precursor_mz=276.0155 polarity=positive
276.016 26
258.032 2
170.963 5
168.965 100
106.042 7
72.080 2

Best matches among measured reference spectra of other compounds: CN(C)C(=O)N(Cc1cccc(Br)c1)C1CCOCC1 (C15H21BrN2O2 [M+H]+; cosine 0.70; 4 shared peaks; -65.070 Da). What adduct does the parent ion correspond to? [M+H]+. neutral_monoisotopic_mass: 275.0076. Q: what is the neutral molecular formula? C11H15BrClN. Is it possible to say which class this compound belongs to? Benzene and substituted derivatives / Phenylmethylamines. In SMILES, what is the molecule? CCN(CCCl)Cc1ccccc1Br. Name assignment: DSP 4. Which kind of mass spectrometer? Orbitrap ID-X. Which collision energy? NCE 20.
